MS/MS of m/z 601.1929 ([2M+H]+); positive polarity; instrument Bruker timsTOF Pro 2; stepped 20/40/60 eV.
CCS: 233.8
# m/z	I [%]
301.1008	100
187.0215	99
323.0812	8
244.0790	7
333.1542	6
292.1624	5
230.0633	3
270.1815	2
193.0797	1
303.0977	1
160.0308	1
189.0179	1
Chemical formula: C16H16N2O2S. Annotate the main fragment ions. 301.1008 C16H17N2O2S+, 244.0790 C14H14NOS+, 187.0215 C11H7OS+. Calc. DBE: 10. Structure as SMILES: CN1CCN(C(=O)c2cscc2-c2ccccc2)CC1=O. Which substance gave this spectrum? 1-methyl-4-(4-phenylthiophene-3-carbonyl)piperazin-2-one.
